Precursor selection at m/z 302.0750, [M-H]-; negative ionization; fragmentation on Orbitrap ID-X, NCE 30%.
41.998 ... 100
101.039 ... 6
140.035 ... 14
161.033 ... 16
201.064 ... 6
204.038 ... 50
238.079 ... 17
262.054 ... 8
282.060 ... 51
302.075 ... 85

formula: C12H12F3N3O3
precursor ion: C12H11F3N3O3-
fragments: 238.079 C11H10F2N3O-; 204.038 C7H5F3N3O-; 41.998 CNO-
groups: carboxylic acid, amide, pyrimidine, trifluoromethyl
smiles: Cc1cc(C(F)(F)F)nc(C(=O)NCC2(C(=O)O)CC2)n1
